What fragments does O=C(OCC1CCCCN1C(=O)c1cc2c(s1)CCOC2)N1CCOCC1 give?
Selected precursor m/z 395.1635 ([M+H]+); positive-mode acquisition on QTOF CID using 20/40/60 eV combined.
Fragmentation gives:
- minor (<5%): 109.011 [C6H5S+]
- moderate (5-30%): 167.017 [C8H7O2S+] 137.006 [C7H5OS+]
- major (>30%): 264.106 [C14H18NO2S+] 234.095 [C13H16NOS+]
Ion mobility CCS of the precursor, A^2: 198.4
